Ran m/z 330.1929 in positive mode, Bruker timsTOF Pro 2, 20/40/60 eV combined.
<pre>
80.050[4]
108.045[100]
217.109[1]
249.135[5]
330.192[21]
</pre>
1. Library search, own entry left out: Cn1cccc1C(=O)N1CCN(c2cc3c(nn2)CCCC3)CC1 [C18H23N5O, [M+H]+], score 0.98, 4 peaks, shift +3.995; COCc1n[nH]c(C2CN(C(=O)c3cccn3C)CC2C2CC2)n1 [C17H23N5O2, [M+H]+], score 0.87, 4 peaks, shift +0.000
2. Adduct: [M+H]+
3. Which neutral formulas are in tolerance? C17H23N5O2 (+1.4 ppm), C17H31NOS2 (+2.8 ppm), C9H28ClN9S (-6.3 ppm), C12H29FN3O4P (-7.1 ppm), C12H21F2N9 (-9.6 ppm); 26 CHNOPSFCl formulas within 10 ppm
4. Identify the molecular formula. C17H23N5O2
5. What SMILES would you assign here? COCc1n[nH]c(C2CN(C(=O)c3ccn(C)c3)CC2C2CC2)n1
